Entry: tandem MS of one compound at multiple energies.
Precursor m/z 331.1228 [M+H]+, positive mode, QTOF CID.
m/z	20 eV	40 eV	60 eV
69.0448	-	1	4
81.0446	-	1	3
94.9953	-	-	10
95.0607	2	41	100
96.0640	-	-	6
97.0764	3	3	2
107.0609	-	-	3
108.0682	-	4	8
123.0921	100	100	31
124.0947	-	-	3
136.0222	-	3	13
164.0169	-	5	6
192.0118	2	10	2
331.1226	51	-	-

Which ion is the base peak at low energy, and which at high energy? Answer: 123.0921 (C7H11N2+) and 95.0607 (C5H7N2+), respectively.
1. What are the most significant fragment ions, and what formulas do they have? 136.0222 C7H6NS+; 123.0921 C7H11N2+; 95.0607 C5H7N2+
2. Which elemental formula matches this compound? C16H18N4O2S
3. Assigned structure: CCn1ccnc1C(C)NC(=O)c1coc(-c2csc(C)n2)c1
